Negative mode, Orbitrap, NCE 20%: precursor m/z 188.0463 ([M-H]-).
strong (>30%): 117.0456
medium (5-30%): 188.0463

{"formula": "C9H7N3O2", "precursor_ion": "C9H6N3O2-", "groups": "carboxylic acid, benzene ring", "name": "4-(4H-1,2,4-triazol-4-yl)benzoic acid", "smiles": "O=C(O)c1ccc(-n2cnnc2)cc1"}
